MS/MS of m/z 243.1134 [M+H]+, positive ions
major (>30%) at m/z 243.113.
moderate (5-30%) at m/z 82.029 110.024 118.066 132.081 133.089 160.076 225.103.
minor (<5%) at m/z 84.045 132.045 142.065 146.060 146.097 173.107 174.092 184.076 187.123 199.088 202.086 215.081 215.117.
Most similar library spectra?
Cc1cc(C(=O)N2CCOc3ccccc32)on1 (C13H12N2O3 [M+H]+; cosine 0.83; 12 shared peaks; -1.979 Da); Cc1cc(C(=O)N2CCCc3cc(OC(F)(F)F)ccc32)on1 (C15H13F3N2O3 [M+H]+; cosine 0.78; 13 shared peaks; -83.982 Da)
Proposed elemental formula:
C14H14N2O2
Main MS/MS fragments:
225.103 C14H13N2O+, 160.076 C10H10NO+, 142.065 C10H8N+, 133.089 C9H11N+, 132.081 C9H10N+, 118.066 C8H8N+, 110.024 C5H4NO2+, 82.029 C4H4NO+
Structural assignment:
Cc1cc(C(=O)N2c3ccccc3CC2C)on1
Instrument:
Bruker timsTOF Pro 2
Which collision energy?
20 eV
Collision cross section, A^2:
152.1
